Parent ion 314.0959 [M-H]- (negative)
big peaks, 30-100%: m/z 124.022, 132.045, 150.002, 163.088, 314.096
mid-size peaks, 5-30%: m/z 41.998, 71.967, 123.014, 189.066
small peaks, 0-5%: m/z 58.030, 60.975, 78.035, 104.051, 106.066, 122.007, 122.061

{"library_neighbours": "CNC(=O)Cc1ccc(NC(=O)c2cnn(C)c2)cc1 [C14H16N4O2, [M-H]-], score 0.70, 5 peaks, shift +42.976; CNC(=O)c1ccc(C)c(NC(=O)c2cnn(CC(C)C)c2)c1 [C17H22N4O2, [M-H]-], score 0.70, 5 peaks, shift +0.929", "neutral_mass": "315.1041", "candidate_formulas": "C11H17F4N3OS (+1.0 ppm), C16H17N3O2S (-3.1 ppm), C10H16F3N3O5 (-3.3 ppm); 24 CHNOPSFCl formulas within 5 ppm", "formula": "C16H17N3O2S", "smiles": "CNC(=O)Cc1ccc(NC(=O)c2cccnc2SC)cc1", "instrument": "Orbitrap ID-X, MSn scans merged into one pseudo-MS2", "collision_energy": "merged NCE 20/30/40/60"}
